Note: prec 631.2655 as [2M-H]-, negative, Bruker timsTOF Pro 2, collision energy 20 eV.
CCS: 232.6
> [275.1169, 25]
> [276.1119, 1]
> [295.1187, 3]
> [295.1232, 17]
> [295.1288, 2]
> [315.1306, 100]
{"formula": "C11H15F3N8"}
